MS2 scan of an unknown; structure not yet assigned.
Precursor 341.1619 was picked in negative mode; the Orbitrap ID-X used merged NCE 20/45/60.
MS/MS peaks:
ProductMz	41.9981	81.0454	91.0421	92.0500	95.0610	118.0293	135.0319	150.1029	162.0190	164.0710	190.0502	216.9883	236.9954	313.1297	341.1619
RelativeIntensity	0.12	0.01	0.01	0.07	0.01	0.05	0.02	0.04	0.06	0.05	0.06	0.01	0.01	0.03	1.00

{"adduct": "[M-H]-", "formula": "C18H22N4O3", "groups": "ester; urea; benzene ring; pyrrolidine; pyrazole", "smiles": "CCOC(=O)c1ccc(NC(=O)N2CCC(c3cnn(C)c3)C2)cc1"}
